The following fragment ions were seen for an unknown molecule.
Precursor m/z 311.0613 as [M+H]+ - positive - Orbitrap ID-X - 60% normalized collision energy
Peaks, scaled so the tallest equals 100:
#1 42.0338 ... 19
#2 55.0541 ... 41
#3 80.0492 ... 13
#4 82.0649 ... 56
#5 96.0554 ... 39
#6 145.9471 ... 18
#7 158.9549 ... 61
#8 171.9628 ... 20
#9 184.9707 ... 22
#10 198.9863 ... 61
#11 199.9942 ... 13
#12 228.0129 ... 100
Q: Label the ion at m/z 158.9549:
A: C4H4BrN2+
Q: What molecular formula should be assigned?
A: C11H15BrN6
Q: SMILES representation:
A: Cn1ncnc1CN1CC(Cn2cc(Br)cn2)C1
